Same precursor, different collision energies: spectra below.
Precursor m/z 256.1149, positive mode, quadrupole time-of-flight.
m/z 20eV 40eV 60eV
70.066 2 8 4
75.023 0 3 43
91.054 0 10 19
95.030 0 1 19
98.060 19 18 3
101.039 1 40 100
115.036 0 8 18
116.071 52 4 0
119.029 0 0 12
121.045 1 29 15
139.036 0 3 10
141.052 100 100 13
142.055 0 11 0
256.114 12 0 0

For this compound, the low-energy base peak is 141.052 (C8H7F2+) and the high-energy base peak is 101.039 (C8H5+).
Question: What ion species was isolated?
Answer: [M+H]+
Question: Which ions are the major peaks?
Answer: 141.052 C8H7F2+, 139.036 C8H5F2+, 121.045 C8H6F+, 119.029 C8H4F+, 116.071 C5H10NO2+, 115.036 C6H5F2+, 101.039 C8H5+, 98.060 C5H8NO+
Question: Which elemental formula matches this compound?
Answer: C13H15F2NO2
Question: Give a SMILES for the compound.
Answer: OC(=O)C1CCN(C(C)c2ccc(F)c(F)c2)C1
Question: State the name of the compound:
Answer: 1-[1-(3,4-difluorophenyl)ethyl]pyrrolidine-3-carboxylic acid
